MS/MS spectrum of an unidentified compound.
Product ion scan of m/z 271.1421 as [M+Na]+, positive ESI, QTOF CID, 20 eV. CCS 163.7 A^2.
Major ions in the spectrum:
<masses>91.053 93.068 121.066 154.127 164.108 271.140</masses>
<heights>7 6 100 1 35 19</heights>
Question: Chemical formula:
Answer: C14H20N2O2
Question: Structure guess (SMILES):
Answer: CC(Cc1ccc(O)cc1)NC(=O)N1CCCC1
Question: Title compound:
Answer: N-[1-(4-hydroxyphenyl)propan-2-yl]pyrrolidine-1-carboxamide
